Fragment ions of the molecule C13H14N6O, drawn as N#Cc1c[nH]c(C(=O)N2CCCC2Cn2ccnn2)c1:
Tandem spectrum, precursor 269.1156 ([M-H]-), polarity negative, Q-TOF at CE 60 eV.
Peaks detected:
≤ 5 %: 115.0301 [C7H3N2-], 117.0454 [C7H5N2-], 119.0273 [C6H3N2O-], 130.0543 [C8H6N2-], 141.0476 [C9H5N2-], 143.0618 [C9H7N2-], 172.0503 [C9H6N3O-] | 5–30 %: 89.0141 [C5HN2-], 104.0383 [C6H4N2-], 116.0256 [C6H2N3-], 118.0171 | > 30 %: 68.0251 [C2H2N3-], 90.0224 [C5H2N2-], 91.0303 [C5H3N2-]
Collision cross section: 160.6
